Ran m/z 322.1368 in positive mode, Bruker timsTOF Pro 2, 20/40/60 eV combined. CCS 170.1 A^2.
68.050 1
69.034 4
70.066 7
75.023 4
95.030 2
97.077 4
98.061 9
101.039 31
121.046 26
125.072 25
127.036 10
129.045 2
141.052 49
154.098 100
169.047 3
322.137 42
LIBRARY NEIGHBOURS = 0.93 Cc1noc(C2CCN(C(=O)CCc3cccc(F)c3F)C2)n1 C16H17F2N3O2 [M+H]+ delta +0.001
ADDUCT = [M+H]+
CANDIDATE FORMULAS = C16H17F2N3O2 (+2.0 ppm), C11H17F6N3O (+6.0 ppm), C11H20FN5O3S (+7.6 ppm), C22H15N3 (+9.1 ppm), C15H19N3O5 (-9.2 ppm); 41 CHNOPSFCl formulas within 10 ppm
FORMULA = C16H17F2N3O2
DIAGNOSTIC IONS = 70.066 = pyrrolinium (proline/pyrrolidine immonium)
SMILES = Cc1noc(C2CCN(C(=O)CCc3cc(F)ccc3F)C2)n1
